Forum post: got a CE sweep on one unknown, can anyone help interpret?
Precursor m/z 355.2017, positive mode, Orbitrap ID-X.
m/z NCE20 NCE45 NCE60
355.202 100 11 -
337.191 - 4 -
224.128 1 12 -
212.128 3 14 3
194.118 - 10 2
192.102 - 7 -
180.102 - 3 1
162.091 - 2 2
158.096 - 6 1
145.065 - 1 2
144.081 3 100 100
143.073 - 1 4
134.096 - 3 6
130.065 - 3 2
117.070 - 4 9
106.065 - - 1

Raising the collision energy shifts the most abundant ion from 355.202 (C21H27N2O3+) to 144.081 (C10H10N+).
ADDUCT: [M+H]+
FRAGMENTS: 224.128 C12H18NO3+; 212.128 C11H18NO3+; 144.081 C10H10N+
FORMULA: C21H26N2O3
NP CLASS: Alkaloids > Tryptophan alkaloids > Yohimbine-like alkaloids
SMILES: COC(=O)C1C(O)CCC2CN3CCc4c([nH]c5ccccc45)C3CC21
NAME: .beta.-Yohimbine
MAIN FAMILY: Apocynaceae
